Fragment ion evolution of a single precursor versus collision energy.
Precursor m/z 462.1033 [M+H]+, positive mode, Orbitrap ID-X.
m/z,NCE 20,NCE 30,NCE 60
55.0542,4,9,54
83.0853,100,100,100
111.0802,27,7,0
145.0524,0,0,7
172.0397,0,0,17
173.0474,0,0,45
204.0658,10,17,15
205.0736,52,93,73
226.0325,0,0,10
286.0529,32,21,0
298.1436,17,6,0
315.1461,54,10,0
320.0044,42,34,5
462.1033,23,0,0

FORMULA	C22H23NO6S2
SMILES	COC(=O)c1c(C)oc2ccc(N(C(=O)C3CCCCC3)S(=O)(=O)c3cccs3)cc12
NAME	methyl 5-[(cyclohexylcarbonyl)(2-thienylsulfonyl)amino]-2-methyl-1-benzofuran-3-carboxylate
